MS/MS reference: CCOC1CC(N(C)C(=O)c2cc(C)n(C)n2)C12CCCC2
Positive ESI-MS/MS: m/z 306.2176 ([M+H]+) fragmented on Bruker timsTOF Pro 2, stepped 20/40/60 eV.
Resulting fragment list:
77.0388 12
79.0545 51
81.0701 6
91.0544 9
97.1015 3
105.0699 2
107.0860 21
109.1017 2
123.0557 100
125.0969 6
153.1280 10
154.0984 41
260.1766 7
306.2187 24
CCS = 175.2
